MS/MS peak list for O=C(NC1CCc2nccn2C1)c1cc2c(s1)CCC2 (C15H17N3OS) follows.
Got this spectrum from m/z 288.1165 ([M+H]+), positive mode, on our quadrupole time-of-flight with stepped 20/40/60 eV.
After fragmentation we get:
79.0545   8, 82.0529   7, 106.0533   6, 121.0769   24, 123.0271   8, 139.0873   12, 151.0221   80, 288.1172   100
Collision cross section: 171.3
